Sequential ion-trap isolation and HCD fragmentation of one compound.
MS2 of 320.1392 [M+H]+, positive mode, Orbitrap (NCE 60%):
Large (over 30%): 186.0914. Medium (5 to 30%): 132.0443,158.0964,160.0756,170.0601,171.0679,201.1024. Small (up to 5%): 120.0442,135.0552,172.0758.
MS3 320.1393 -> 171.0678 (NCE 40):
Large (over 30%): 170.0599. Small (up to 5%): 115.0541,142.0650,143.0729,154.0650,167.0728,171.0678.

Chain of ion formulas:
C19H18N3O2+ -(C8H9N2O)-> C11H9NO+
Elemental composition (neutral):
C19H17N3O2
Can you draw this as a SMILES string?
c1ccc2oc(C3CCCN(c4nc5ccccc5o4)C3)nc2c1
Identify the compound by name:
2-[1-(1,3-Benzoxazol-2-yl)piperidin-3-yl]-1,3-benzoxazole
